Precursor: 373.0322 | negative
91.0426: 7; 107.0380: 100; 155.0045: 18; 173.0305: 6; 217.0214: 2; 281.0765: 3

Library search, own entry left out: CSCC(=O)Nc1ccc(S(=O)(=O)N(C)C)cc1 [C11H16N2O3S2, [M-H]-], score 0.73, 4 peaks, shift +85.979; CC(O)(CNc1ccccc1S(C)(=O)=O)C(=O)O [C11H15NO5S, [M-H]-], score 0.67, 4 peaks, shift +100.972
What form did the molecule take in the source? [M-H]-
Formulas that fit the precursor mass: C17H14N2O4S2 (-0.1 ppm), C12H17F2O7PS (-1.6 ppm), C15H17ClFN2O2PS (-7.0 ppm); 192 CHNOPSFCl formulas within 10 ppm
Formula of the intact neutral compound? C17H14N2O4S2
Give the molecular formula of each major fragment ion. 155.0045 C6H5NO2S-, 91.0426 C6H5N-
What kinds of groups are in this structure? carboxylic acid; sulfone; benzene ring; pyridine; thiazole
Identify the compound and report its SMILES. s1cc(CS(=O)(=O)c2ccc(C)cn2)nc1-c1cccc(C(=O)O)c1
Instrument: Bruker timsTOF Pro 2
Energy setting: 40 eV
CCS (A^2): 180.4
